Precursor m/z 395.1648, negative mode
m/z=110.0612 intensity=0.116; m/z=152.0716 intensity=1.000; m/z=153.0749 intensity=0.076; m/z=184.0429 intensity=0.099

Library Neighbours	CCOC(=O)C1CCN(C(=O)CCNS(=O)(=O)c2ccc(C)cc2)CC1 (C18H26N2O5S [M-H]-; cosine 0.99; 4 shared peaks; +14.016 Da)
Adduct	[M-H]-
Formula	C19H28N2O5S
Precursor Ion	C19H27N2O5S-
Fragments	184.0429 C8H10NO2S-, 152.0716 C8H10NO2-, 110.0612 C6H8NO-
Smiles	CCOC(=O)C1CCN(C(=O)CCNS(=O)(=O)c2cc(C)ccc2C)CC1
Instrument	Bruker timsTOF Pro 2
Collision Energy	40 eV
Ccs	194.8
